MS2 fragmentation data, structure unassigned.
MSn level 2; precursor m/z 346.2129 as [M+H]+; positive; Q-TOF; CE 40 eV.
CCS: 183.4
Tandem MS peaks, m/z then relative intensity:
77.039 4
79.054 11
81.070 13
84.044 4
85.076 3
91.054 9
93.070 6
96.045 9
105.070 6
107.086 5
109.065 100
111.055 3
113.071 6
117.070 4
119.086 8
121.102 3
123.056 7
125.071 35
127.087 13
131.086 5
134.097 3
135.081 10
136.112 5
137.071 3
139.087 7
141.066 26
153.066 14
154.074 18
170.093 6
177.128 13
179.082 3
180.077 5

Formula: C19H27N3O3
Smiles: CCc1ccc(C2CCCCCN2Cc2cc(=O)n(C)c(=O)n2C)o1
